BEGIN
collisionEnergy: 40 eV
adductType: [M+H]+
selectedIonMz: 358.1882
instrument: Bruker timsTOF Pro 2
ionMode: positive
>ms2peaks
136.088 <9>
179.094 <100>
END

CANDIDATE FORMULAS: C12H29Cl2N7O (-0.4 ppm), C18H23N5O3 (+2.3 ppm), C12H25F2N5O5 (-4.1 ppm), C14H29ClFN3O4 (-6.0 ppm); 44 CHNOPSFCl formulas within 10 ppm
FORMULA: C18H23N5O3
FRAGMENTS: 179.094 C8H11N4O+; 136.088 C7H10N3+
SMILES: Cc1nc2n(n1)CC(NC(=O)N1CCOC(c3cccc(O)c3)C1)CC2
